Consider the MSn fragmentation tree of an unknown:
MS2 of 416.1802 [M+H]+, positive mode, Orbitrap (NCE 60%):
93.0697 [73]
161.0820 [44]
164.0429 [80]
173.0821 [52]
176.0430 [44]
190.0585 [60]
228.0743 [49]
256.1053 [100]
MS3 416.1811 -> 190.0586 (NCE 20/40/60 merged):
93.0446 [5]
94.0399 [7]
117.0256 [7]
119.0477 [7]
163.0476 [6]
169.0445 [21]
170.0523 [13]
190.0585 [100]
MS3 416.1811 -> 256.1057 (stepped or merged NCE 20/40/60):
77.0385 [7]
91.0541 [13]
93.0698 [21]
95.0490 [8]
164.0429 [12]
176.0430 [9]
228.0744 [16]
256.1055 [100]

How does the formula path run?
C20H21F3N7+ -(C13H14N4)-> C7H7F3N3+
C20H21F3N7+ -(C8H8N4)-> C12H13F3N3+
Q: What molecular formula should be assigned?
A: C20H20F3N7
Q: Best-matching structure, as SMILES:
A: Cc1nc(N2CC3CC(C)N(c4nccc(C(F)(F)F)n4)C3C2)c2ccncc2n1
